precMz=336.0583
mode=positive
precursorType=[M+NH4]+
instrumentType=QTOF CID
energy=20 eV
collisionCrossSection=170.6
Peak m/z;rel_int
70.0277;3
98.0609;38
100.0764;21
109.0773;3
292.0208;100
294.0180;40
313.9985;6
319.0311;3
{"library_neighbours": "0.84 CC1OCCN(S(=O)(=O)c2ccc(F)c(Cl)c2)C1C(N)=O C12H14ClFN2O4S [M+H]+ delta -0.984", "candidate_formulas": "C12H12ClFN2O3S (+1.1 ppm), C14H13Cl2FO3 (+6.0 ppm), C12H12ClF5S (-7.4 ppm), C9H6N10S2 (+8.3 ppm); 93 CHNOPSFCl formulas within 10 ppm", "formula": "C12H12ClFN2O3S", "precursor_ion": "C12H16ClFN3O3S+", "fragments": "319.0311 C12H13ClFN2O3S+, 292.0208 C11H12ClFNO3S+, 100.0764 C5H10NO+, 98.0609 C5H8NO+", "rdbe": "7", "smiles": "CN(C1(C#N)CCOC1)S(=O)(=O)c1c(F)cccc1Cl"}
